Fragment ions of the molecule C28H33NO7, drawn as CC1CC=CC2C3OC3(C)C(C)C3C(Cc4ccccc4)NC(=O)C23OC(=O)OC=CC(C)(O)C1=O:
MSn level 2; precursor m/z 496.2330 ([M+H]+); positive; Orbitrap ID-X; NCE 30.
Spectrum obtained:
strong (>30%): 240.1387 120.0806 [C8H10N+] 159.0803 91.0540 [C7H7+]
medium (5-30%): 258.1491 125.0592 171.1170 [C13H15+] 195.1171
